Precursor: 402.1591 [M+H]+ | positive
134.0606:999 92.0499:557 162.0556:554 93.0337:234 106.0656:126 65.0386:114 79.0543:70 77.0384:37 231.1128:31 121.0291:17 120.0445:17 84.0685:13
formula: C21H24ClN3O3
precursor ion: C21H25ClN3O3+
diagnostic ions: 77.0384 = phenyl
smiles: CC(=O)Nc1cccc(C(=O)N2CCN(CCOc3ccc(Cl)cc3)CC2)c1
instrument: Bruker timsTOF Pro 2
collision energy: 60 eV
ccs: 203.2
